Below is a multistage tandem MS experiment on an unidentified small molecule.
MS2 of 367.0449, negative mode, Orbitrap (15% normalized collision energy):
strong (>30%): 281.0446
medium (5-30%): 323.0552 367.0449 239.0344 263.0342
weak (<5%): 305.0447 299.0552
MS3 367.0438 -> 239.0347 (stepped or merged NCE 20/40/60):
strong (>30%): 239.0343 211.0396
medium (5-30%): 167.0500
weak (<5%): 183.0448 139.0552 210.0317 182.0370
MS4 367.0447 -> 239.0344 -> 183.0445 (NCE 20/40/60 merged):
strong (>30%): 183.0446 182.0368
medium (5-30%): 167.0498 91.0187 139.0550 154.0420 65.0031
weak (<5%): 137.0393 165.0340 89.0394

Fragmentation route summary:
C19H11O8- -(C5H4O4)-> C14H7O4- -(C2O2)-> C12H7O2-
{"adduct": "[M-H]-", "formula": "C19H12O8", "smiles": "C(C)(=O)Oc1cc(C(=O)O)cc2c1C(=O)c1c(OC(C)=O)cccc1C2=O", "name": "Diacerein"}
